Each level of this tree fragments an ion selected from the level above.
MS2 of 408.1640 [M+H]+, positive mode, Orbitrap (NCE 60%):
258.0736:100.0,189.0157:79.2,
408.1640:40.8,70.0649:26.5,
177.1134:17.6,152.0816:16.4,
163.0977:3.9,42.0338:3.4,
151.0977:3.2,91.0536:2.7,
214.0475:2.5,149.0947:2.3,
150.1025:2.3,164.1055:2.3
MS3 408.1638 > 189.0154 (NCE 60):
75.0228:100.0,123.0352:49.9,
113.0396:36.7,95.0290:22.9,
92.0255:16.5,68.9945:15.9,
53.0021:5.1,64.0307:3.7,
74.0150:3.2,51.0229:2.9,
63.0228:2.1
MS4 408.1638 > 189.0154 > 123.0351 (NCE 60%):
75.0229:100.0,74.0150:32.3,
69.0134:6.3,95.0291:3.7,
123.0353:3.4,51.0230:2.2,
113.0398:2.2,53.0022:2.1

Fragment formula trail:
C19H21F3N5O2+ -(C11H17N5)-> C8H4F3O2+
Q: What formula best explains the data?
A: C19H20F3N5O2
Q: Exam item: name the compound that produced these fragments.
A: 1-{3-METHYL-2H,3H-IMIDAZO[1,2-C]PYRIMIDIN-7-YL}-4-[3-(TRIFLUOROMETHOXY)BENZOYL]PIPERAZINE
Q: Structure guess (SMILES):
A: CC1CN=C2C=C(N3CCN(C(=O)c4cccc(OC(F)(F)F)c4)CC3)N=CN21
